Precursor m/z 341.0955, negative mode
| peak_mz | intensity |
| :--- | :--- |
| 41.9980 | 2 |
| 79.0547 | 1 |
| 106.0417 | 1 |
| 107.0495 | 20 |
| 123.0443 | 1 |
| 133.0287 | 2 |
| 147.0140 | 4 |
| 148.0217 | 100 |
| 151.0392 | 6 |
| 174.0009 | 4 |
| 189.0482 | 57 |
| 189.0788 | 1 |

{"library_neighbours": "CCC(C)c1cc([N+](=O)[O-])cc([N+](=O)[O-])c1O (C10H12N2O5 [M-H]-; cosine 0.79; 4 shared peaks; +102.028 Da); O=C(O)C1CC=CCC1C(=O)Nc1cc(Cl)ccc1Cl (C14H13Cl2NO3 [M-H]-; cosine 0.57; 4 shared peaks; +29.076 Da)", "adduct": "[M-H]-", "neutral_mass": "342.1038", "candidate_formulas": "C21H14F4 (-1.1 ppm), C16H20FO5P (-1.4 ppm), C18H18N2O3S (-3.0 ppm), C9H20FN6O3PS (-3.4 ppm), C10H20ClFN6O2S (-3.9 ppm); 45 CHNOPSFCl formulas within 5 ppm", "formula": "C18H18N2O3S", "fragments": "189.0482 C10H9N2S-; 151.0392 C8H7O3-; 107.0495 C7H7O-", "name": "6-{[4-(2-methyl-1,3-thiazol-4-yl)anilino]carbonyl}-3-cyclohexene-1-carboxylic acid", "smiles": "Cc1nc(-c2ccc(NC(=O)C3CC=CCC3C(=O)O)cc2)cs1", "instrument": "Orbitrap ID-X", "collision_energy": "NCE 60%"}
